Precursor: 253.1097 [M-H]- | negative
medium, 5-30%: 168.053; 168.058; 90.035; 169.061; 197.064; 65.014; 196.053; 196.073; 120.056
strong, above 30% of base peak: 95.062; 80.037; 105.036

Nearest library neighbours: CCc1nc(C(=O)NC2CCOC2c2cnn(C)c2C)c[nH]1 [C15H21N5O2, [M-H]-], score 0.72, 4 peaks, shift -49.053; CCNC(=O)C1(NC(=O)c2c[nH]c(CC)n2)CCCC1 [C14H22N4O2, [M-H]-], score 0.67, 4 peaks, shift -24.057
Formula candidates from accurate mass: C14H14N4O (+0.8 ppm), C10H19FO6 (+1.6 ppm), C14H22S2 (+2.7 ppm), C7H11FN10 (+6.9 ppm), C10H22O5S (-7.2 ppm); 15 CHNOPSFCl formulas within 10 ppm
Molecular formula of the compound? C14H14N4O
Enter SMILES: c1cc(CC#N)ccc1NC(=O)c1cc(CC)n[nH]1
Instrument: Bruker timsTOF Pro 2
Energy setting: 60 eV
Collision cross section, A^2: 165.1
